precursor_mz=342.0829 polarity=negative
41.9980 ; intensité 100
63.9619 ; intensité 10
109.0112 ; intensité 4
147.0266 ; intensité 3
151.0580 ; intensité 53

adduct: [M-H]-
formula: C15H21NO4S2
smiles: CC1CCc2sc(C(=O)NS(=O)(=O)CC3CCCO3)cc2C1
instrument: Orbitrap ID-X
collision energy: NCE 60%
